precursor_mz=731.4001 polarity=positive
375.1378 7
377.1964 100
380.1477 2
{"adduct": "[2M+Na]+", "formula": "C20H26N4O2", "instrument": "Bruker timsTOF Pro 2", "collision_energy": "60 eV", "ccs": "275.0"}
